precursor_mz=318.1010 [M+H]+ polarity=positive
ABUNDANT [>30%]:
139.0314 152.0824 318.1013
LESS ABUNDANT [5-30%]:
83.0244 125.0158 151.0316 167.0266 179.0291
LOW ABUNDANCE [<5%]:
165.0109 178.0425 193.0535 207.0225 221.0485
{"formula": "C16H16ClN3O2", "fragments": "152.0824 C7H10N3O+, 139.0314 C8H8Cl+, 125.0158 C7H6Cl+, 83.0244 C3H3N2O+", "diagnostic_ions": "125.0158 = chlorobenzyl", "smiles": "CCCc1nc(-c2noc(CCc3cccc(Cl)c3)n2)co1", "instrument": "Bruker timsTOF Pro 2", "collision_energy": "20 eV", "ccs": "169.7"}
